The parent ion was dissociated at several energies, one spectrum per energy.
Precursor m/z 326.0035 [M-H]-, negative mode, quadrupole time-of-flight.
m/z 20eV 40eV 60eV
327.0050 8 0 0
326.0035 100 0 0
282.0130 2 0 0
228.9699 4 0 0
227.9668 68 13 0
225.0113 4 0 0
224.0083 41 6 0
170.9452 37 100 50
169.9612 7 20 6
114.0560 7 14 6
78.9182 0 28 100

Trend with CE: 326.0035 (C13H13BrNO4-) dominant early, 78.9182 (Br-) dominant late.
Molecular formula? C13H14BrNO4. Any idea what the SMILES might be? O=C(O)C1CCN(C(=O)COc2ccc(Br)cc2)C1.
